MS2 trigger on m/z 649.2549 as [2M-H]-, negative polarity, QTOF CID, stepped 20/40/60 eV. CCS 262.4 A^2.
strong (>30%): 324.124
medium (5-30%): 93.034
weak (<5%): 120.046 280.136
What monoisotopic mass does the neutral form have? 325.1314. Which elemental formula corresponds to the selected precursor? C38H37N2O8-. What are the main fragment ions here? 324.124 C19H18NO4-; 93.034 C6H5O-. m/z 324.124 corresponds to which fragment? C19H18NO4-. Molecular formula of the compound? C19H19NO4. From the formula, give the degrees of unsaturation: 11. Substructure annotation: carboxylic acid, amide, benzene ring, piperidine. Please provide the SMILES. O=C(O)c1cccc(C(=O)N2CCC(Oc3ccccc3)CC2)c1. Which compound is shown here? 3-(4-phenoxypiperidine-1-carbonyl)benzoic acid.
